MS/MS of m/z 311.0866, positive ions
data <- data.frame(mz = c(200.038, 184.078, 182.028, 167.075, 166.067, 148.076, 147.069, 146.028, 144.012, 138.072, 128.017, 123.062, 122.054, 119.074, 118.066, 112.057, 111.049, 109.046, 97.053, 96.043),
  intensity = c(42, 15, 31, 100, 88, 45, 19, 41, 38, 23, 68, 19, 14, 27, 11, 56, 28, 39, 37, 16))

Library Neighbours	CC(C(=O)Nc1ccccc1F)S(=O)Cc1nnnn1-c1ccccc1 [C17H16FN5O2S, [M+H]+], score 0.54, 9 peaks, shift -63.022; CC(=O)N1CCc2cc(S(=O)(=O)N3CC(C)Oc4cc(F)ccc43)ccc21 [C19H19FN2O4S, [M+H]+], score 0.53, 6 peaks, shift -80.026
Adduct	[M+H]+
Formula	C14H15FN2O3S
Fragments	200.038 C8H10NO3S+, 166.067 C9H9FNO+, 112.057 C6H7FN+
Diagnostic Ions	109.046 = fluorobenzyl
Smiles	Cc1cc(CS(=O)C(C)C(=O)Nc2ccccc2F)no1
Instrument	Bruker timsTOF Pro 2
Collision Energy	20/40/60 eV combined
Ccs	164.5
